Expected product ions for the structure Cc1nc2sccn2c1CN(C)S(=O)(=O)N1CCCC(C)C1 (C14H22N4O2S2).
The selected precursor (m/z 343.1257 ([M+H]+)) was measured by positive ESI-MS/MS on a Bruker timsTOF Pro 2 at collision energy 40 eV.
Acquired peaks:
strong (>30%): 152.0408 [C7H8N2S+] 180.0599 [C8H10N3S+]
medium (5-30%): 139.0332 [C6H7N2S+] 151.0331 [C7H7N2S+] 166.0441 [C7H8N3S+] 343.1274 [C14H23N4O2S2+]
weak (<5%): 137.0176 [C6H5N2S+] 205.1014 [C8H17N2O2S+]
Ion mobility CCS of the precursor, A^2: 177.1
